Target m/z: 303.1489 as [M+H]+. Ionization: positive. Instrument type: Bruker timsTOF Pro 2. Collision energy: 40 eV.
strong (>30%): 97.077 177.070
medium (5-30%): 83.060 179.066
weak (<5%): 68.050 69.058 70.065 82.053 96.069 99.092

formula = C12H22N4O3S
smiles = CC(C)(C)c1nc(CN2CCN(S(C)(=O)=O)CC2)no1
